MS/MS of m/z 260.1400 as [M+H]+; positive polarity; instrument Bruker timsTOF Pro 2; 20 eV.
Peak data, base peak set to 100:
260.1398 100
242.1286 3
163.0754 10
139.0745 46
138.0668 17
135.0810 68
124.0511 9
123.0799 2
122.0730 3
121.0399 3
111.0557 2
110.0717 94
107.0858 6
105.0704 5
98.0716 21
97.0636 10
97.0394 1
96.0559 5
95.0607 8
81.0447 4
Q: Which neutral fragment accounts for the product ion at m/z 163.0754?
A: C4H7N3
Q: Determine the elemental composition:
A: C14H17N3O2
Q: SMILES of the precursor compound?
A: Cc1ccc(OCC(=O)Nc2c[nH]nc2C)cc1C
Q: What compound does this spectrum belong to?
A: 2-(3,4-dimethylphenoxy)-N-(3-methyl-1H-pyrazol-4-yl)acetamide
